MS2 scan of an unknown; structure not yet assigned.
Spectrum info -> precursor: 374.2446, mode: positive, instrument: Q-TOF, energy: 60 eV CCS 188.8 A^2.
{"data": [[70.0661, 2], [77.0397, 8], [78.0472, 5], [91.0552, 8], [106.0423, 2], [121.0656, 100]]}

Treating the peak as [M+H]+ leaves a neutral of 374.2446 - 1.0073 = 373.2373 Da.
With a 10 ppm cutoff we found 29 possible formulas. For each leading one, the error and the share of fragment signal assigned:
C21H31N3O3 +2.1 ppm, 100%
C26H31NO -8.7 ppm, 100%
C17H27N9O +9.3 ppm, 100%
Fragment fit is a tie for C21H31N3O3 and C26H31NO. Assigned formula C21H31N3O3 (+2.1 ppm, RDBE 8).
Main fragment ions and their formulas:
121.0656 C8H9O+, loss of C13H23N3O2; methoxybenzyl
91.0552 C7H7+, loss of C14H25N3O3; benzyl/tropylium
78.0472 C6H6+, loss of C15H26N3O3
77.0397 C6H5+, loss of C15H27N3O3; phenyl
Matched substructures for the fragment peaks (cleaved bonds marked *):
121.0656 *Cc1ccc(OC)cc1
91.0552 *Cc1ccc(*)cc1
78.0472 *c1ccc(*)cc1
77.0397 *c1ccc(*)cc1
Pretty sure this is 1-(2-{4-[(4-methoxyphenyl)methyl]piperazine-1-carbonyl}pyrrolidin-1-yl)-2-methylpropan-1-one, C21H31N3O3, SMILES COc1ccc(CN2CCN(C(=O)C3CCCN3C(=O)C(C)C)CC2)cc1.
